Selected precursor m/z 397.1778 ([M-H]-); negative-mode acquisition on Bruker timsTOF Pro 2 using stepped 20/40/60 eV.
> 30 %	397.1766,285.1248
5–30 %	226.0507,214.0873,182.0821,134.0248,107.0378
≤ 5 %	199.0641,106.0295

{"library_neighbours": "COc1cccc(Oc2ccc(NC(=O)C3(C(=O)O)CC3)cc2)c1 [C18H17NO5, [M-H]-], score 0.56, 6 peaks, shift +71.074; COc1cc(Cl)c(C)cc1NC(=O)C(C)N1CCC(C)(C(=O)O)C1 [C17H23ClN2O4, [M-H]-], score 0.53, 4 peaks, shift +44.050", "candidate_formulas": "C21H32FO2PS (+1.5 ppm), C22H26N2O5 (+2.3 ppm), C14H27F5N2O5 (+2.7 ppm), C20H25F3N2O3 (+8.4 ppm); 99 CHNOPSFCl formulas within 10 ppm", "formula": "C22H26N2O5", "smiles": "COc1ccccc1Oc1ccc(NC(=O)C(C)NC(=O)C2CCOCC2)cc1"}
